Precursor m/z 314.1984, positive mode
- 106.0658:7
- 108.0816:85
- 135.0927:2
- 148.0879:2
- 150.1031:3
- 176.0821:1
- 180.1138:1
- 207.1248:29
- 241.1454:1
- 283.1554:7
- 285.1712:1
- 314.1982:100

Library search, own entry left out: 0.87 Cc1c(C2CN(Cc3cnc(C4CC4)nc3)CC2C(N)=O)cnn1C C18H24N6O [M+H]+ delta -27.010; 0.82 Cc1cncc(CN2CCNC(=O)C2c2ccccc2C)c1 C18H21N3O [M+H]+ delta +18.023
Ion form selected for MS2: [M+H]+
Formulas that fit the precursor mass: C17H23N5O (+2.8 ppm), C12H29FN3O3P (-6.2 ppm), C12H23F4N5 (+6.9 ppm), C14H29F2NO2S (+7.7 ppm); 16 CHNOPSFCl formulas within 10 ppm
Empirical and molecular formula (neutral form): C17H23N5O
Formula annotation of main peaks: 283.1554 C16H19N4O+, 207.1248 C10H15N4O+, 108.0816 C7H10N+, 106.0658 C7H8N+
Which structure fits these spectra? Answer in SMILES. CNC(=O)C1CN(Cc2cncc(C)c2)CC1c1cnn(C)c1
Instrument: Bruker timsTOF Pro 2
Collision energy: 20 eV
CCS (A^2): 180.5
